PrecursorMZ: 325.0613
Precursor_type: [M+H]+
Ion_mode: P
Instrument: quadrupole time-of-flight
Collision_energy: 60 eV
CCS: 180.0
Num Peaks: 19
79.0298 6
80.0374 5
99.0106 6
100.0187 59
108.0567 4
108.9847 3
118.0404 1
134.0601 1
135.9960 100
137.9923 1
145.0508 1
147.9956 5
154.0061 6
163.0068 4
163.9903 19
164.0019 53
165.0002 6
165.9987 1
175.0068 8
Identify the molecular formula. C15H9ClN6O
Structure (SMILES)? N#Cc1ccc(C(=O)Nc2cnn(-c3ncccn3)c2)cc1Cl
Q: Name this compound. 3-chloro-4-cyano-N-[1-(pyrimidin-2-yl)-1H-pyrazol-4-yl]benzamide
